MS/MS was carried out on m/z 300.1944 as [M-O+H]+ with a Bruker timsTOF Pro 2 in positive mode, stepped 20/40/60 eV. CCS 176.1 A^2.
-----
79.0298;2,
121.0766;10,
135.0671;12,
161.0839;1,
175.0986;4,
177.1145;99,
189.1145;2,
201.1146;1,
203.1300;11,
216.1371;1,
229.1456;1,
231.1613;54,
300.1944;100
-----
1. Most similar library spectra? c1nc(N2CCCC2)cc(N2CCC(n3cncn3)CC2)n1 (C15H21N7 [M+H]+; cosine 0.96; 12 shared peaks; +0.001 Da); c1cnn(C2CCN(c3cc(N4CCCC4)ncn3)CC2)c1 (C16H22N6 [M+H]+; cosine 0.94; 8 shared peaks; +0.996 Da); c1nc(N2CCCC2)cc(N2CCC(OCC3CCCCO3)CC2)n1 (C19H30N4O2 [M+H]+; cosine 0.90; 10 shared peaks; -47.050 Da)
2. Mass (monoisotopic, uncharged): 315.1834
3. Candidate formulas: C15H21N7O (+4.1 ppm), C19H25NO3 (-4.5 ppm), C11H26FN3O6 (+4.7 ppm), C15H29N3S2 (+5.5 ppm); 20 CHNOPSFCl formulas within 10 ppm
4. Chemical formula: C19H25NO3
5. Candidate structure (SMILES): COc1cccc(CC2(C(=O)N3CC(O)C3)CC3CCC2C3)c1
